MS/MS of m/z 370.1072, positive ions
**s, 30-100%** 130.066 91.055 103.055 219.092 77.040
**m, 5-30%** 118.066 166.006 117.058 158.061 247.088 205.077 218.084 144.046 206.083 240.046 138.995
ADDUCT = [M+H]+
FORMULA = C18H16ClN5O2
FRAGMENTS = 166.006 C8H5ClNO+, 118.066 C8H8N+, 117.058 C8H7N+, 91.055 C7H7+, 77.040 C6H5+
DIAGNOSTIC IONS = 77.040 = phenyl
SMILES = CNC(=O)c1ccc(Cl)c(NC(=O)c2cn(-c3cccc(C)c3)nn2)c1
INSTRUMENT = Bruker timsTOF Pro 2
COLLISION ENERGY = 60 eV
CCS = 198.1
